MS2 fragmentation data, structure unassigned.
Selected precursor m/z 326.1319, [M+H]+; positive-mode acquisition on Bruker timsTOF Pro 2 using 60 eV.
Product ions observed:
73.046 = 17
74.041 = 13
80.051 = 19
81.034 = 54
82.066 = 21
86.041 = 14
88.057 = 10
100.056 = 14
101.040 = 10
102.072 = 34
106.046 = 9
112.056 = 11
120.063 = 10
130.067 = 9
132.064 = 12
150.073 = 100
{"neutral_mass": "325.1238", "precursor_ion": "C15H18F2N3O3+", "fragments": "150.073 C6H10F2NO+, 102.072 C5H9FN+, 100.056 C5H7FN+, 82.066 C5H8N+, 73.046 C4H6F+", "formula": "C15H17F2N3O3", "rdbe": "8", "groups": "amide; lactam; alcohol; tertiary amine; benzene ring; pyrrolidine", "smiles": "O=C1CN(C(=O)CN2CC(F)(F)CC2CO)c2ccccc2N1"}
